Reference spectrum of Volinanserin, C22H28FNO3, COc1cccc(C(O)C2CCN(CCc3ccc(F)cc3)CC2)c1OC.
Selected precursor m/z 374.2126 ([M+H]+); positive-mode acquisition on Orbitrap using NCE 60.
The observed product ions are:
mz,intensity
123.061,100
103.054,36
204.119,23
136.052,10
152.087,5
98.096,5
151.076,4
82.065,4
